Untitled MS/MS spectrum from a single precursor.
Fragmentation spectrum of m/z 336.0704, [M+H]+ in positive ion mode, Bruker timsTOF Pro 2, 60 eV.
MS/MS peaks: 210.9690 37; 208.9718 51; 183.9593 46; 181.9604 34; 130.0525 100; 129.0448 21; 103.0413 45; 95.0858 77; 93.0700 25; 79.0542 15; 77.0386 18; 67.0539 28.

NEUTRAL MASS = 335.0633
PRECURSOR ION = C15H19BrN3O+
FRAGMENTS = 208.9718 C8H6BrN2+; 181.9604 C7H5BrN+; 130.0525 C8H6N2+; 129.0448 C8H5N2+; 103.0413 C7H5N+; 95.0858 C7H11+; 93.0700 C7H9+; 67.0539 C5H7+
DIAGNOSTIC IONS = 77.0386 = phenyl
FORMULA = C15H18BrN3O
RDBE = 8
GROUPS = amide; aniline nitrogen; nitrile; benzene ring; aryl bromide
SMILES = N#Cc1cc(Br)ccc1NCC1CCC(C(N)=O)CC1
